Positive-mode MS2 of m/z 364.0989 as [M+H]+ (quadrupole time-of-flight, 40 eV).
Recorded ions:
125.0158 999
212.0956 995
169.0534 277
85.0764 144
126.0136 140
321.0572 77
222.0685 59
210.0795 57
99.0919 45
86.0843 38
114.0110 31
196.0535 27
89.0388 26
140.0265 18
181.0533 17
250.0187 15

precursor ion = C18H20Cl2N3O+
diagnostic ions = 125.0158 = chlorobenzyl
formula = C18H19Cl2N3O
groups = amide, tertiary amine, benzene ring, pyridine, piperazine, aryl chloride
smiles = O=C(Cc1ccccc1Cl)N1CCN(Cc2ccncc2Cl)CC1
